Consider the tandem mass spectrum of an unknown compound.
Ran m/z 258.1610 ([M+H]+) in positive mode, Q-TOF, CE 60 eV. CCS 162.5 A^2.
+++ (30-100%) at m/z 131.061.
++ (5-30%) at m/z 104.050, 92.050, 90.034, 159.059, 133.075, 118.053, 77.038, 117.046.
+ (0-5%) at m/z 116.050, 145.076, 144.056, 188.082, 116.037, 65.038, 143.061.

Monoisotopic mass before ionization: 257.1528
What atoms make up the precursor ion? C15H20N3O+
Annotate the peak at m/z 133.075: C8H9N2+
Composition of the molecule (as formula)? C15H19N3O
Equivalents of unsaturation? 8
Structure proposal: CC1CCCN(C(=O)c2cccc3ncn(C)c23)C1
